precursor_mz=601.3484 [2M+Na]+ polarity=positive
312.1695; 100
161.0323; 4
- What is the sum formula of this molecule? C16H23N3O2
- Which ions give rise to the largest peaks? 161.0323 C6H6N2NaO2+
- functional_groups: urea, pyrrolidine
- Annotated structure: Cc1cc(CNC(=O)N2CC3C4CCC(CC4)C3C2)on1
- State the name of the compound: N-[(3-methyl-1,2-oxazol-5-yl)methyl]-4-azatricyclo[5.2.2.0,2,6]undecane-4-carboxamide
- Instrument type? Bruker timsTOF Pro 2
- Which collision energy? 60 eV
- CCS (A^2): 248.4
